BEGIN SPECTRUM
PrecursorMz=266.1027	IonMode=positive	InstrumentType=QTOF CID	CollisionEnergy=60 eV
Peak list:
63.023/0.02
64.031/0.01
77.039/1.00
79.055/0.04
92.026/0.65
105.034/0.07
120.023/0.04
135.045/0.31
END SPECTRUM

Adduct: [M+H]+
Neutral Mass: 265.0950
Precursor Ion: C13H16NO5+
Fragments: 135.045 C8H7O2+, 120.023 C7H4O2+, 105.034 C7H5O+, 92.026 C6H4O+, 79.055 C6H7+, 77.039 C6H5+
Diagnostic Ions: 135.045 = methylenedioxybenzyl or methoxybenzoyl; 105.034 = benzoyl; 77.039 = phenyl
Formula: C13H15NO5
Rdbe: 7
Groups: carboxylic acid, amide, methoxy, benzene ring
Smiles: COc1ccccc1C(=O)NC1CCOC1C(=O)O
